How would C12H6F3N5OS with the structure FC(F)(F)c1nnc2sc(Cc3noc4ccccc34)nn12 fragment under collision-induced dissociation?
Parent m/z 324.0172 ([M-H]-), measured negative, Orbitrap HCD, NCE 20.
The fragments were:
57.9751=295, 81.9751=32, 118.0292=1000, 161.0075=36, 166.9762=273, 167.9841=351, 192.9792=140, 204.9792=222, 205.9870=433, 229.0180=110, 272.0101=64, 324.0148=78
